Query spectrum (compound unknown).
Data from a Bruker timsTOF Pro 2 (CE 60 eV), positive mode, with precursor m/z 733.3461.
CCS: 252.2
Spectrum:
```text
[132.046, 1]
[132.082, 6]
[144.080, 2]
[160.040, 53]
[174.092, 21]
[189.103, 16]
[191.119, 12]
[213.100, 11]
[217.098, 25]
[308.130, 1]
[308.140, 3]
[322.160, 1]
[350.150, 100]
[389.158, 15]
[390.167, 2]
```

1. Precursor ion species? [2M+H]+
2. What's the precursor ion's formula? C40H45N8O6+
3. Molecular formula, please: C20H22N4O3
4. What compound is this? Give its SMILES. c1(C)ccc(NC(=O)N2CCc3c(cccc3NC(C)=O)C2)cc1C(N)=O
